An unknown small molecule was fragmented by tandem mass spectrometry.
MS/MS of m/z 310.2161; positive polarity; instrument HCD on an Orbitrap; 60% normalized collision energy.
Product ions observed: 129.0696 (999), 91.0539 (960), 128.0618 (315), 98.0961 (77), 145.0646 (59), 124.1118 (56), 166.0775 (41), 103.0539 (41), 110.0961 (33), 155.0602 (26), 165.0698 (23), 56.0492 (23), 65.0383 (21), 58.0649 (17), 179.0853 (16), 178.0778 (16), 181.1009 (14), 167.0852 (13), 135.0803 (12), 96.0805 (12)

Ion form [M+H]+; neutral M computed as 310.2161 - 1.0073 = 309.2088.
With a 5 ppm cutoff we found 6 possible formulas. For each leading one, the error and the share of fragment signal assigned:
C11H25F2N7O -0.1 ppm, 10%
C21H27NO -1.4 ppm, 99%
C14H24FN7 +3.6 ppm, 94%
m/z 145.0646: C10H9O+ (C21H27NO); unassigned (C14H24FN7).
The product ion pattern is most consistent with C21H27NO (mass error -1.4 ppm, RDBE 9).
Sub-formulas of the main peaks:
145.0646 C10H9O+, loss of C11H19N
129.0696 C10H9+, loss of C11H19NO
128.0618 C10H8+, loss of C11H20NO
98.0961 C6H12N+, loss of C15H16O
91.0539 C7H7+, loss of C14H21NO
Here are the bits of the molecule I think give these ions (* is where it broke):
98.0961 *CN1CCCCC1
Annotated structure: Diphenidol (C21H27NO), OC(CCCN1CCCCC1)(c1ccccc1)c1ccccc1
To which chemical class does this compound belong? Benzene and substituted derivatives / Diphenylmethanes
